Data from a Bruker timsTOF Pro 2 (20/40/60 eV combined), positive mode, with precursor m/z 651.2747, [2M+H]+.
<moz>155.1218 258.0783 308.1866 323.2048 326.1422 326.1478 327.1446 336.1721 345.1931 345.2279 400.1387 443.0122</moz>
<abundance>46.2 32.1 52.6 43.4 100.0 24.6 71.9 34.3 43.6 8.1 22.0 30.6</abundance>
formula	C16H23NO4S
fragments	326.1422 C16H24NO4S+; 258.0783 C11H16NO4S+
smiles	O=S(=O)(CCO)c1ccc(CNC2COC3(CCC3)C2)cc1
